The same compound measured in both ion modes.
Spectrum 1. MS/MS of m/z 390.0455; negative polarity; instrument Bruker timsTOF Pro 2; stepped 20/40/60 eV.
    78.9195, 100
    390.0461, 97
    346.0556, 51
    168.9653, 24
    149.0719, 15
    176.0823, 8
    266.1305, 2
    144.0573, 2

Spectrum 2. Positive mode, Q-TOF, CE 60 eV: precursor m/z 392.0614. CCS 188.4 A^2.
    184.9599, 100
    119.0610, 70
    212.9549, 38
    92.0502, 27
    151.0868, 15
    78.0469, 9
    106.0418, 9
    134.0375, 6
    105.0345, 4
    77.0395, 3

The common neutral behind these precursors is 391.0528 from 390.0455 as [M-H]-, 391.0541 from 392.0614 as [M+H]+.
FORMULA: C17H18BrN3O3
FRAGMENTS: from the [M+H]+ precursor, 212.9549 C8H6BrO2+; 184.9599 C7H6BrO+; 151.0868 C8H11N2O+; 119.0610 C7H7N2+; 78.0469 C6H6+
SMILES: COCc1ncc2c(n1)CCN(Cc1ccc(C(=O)O)cc1Br)C2
NAME: 3-bromo-4-{[2-(methoxymethyl)-5H,6H,7H,8H-pyrido[4,3-d]pyrimidin-6-yl]methyl}benzoic acid
